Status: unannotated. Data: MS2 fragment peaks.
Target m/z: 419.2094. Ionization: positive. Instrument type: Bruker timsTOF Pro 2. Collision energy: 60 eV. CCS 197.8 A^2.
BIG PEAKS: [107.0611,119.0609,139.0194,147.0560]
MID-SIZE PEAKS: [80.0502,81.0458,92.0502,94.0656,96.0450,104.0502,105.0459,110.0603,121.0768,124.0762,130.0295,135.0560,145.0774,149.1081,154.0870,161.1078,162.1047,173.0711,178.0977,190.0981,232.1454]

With [M+H]+ as the ion type, we get M = 419.2094 - 1.0073 = 418.2021.
Formula: C21H27FN4O4, +1.2 ppm, RDBE 10 (one of 122 candidates at 10 ppm).
Interpreting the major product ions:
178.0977 C9H12N3O+, loss of C12H16FNO3
173.0711 C10H9N2O+, loss of C11H19FN2O3
161.1078 C10H13N2+, loss of C11H15FN2O4
139.0194 C7H4FO2+, loss of C14H24N4O2
124.0762 C7H10NO+, loss of C14H18FN3O3
119.0609 C7H7N2+, loss of C14H21FN2O4
110.0603 C6H8NO+, loss of C15H20FN3O3
94.0656 C6H8N+, loss of C15H20FN3O4
Portions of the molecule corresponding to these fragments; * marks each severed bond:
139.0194 *C(=O)c1c(O)cccc1F
119.0609 *C(*)c1cnn(C(C)C)c1
Our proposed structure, COCCN1C(=O)CC(CNC(=O)c2c(O)cccc2F)C1c1cnn(C(C)C)c1, matches the formula C21H27FN4O4.
